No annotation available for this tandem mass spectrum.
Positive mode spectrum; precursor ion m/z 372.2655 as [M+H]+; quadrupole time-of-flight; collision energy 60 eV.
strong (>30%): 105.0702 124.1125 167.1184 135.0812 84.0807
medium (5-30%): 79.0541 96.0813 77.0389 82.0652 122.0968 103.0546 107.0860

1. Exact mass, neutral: 371.2573
2. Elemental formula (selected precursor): C22H34N3O2+
3. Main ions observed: 167.1184 C9H15N2O+; 135.0812 C9H11O+; 124.1125 C8H14N+; 105.0702 C8H9+; 84.0807 C5H10N+
4. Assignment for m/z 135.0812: C9H11O+
5. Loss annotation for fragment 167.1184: C13H19NO
6. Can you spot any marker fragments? 84.0807 = tetrahydropyridinium (piperidine type); 77.0389 = phenyl
7. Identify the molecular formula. C22H33N3O2
8. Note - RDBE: 8
9. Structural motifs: tertiary amine, urea, benzene ring, piperidine
10. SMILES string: Cc1ccc(C)c(OC2CCN(C(=O)NC3CCN(C4CC4)CC3)CC2)c1
